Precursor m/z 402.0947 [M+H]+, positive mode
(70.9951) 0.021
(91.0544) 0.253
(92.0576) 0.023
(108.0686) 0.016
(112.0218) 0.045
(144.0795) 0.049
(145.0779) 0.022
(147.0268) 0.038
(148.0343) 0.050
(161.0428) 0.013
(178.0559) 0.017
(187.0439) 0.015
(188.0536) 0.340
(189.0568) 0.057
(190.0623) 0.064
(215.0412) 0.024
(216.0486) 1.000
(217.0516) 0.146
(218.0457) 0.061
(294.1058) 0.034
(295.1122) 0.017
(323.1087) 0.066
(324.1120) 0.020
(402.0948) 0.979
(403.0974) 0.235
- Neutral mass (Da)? 401.0868
- Which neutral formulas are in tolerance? C19H19N3O3S2 (+1.6 ppm), C12H16FN9O2S2 (+5.4 ppm), C14H24ClNO8S (-9.2 ppm); 184 CHNOPSFCl formulas within 10 ppm
- Determine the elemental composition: C19H19N3O3S2
- Connectivity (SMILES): Cc1nc(Cc2ccccc2)sc1C(=O)Nc1cccc(NS(C)(=O)=O)c1
- MS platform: Bruker timsTOF Pro 2
- Energy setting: stepped 20/40/60 eV
- Collision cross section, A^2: 184.8
